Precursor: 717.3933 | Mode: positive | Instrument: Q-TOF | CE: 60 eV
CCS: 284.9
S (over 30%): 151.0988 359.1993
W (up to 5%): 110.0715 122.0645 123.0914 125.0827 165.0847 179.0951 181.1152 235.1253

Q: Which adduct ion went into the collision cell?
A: [2M+H]+
Q: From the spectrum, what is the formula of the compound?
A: C18H23FN6O
Q: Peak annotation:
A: 359.1993 C18H24FN6O+; 125.0827 C5H9N4+
Q: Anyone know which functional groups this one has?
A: amide; tertiary amine; aniline nitrogen; benzene ring; piperazine; aryl fluoride
Q: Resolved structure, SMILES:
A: Cc1nnc2n1CC(C(=O)N1CCN(c3ccc(F)cc3)CC1)N(C)C2
